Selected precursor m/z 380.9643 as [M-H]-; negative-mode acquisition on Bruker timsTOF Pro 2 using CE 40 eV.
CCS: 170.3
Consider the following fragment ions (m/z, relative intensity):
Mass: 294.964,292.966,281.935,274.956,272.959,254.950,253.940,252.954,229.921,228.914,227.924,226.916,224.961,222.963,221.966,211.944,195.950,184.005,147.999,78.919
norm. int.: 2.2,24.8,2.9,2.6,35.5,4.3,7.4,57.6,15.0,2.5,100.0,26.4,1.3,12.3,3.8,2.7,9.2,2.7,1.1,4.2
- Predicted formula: C11H10BrF3N4OS
- Do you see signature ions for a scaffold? 78.919 = bromide
- Please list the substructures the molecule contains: amide; thioether; pyridine; imidazole; trifluoromethyl; aryl bromide
- Structure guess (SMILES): CC(Sc1nc2cc(Br)cnc2[nH]1)C(=O)NCC(F)(F)F
